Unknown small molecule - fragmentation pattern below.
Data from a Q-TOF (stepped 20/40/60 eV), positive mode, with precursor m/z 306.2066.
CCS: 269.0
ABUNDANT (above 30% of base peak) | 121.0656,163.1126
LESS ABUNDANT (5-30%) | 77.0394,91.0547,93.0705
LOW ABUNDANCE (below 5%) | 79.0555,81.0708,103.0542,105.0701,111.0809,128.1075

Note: [M+H]+ assumed; M = 306.2066 - 1.0073 = 305.1993 Da.
Of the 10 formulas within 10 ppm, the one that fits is C18H27NO3 (+0.8 ppm, RDBE 6).
Main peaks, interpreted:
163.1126 C11H15O+, loss of C7H13NO2
121.0656 C8H9O+, loss of C10H19NO2
93.0705 C7H9+, loss of C11H19NO3
91.0547 C7H7+, loss of C11H21NO3; benzyl/tropylium
77.0394 C6H5+, loss of C12H23NO3; phenyl
Structure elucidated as Cc1ccc(CNC(=O)C2CCC(O)CC2)c(OC(C)C)c1; its formula is C18H27NO3.
No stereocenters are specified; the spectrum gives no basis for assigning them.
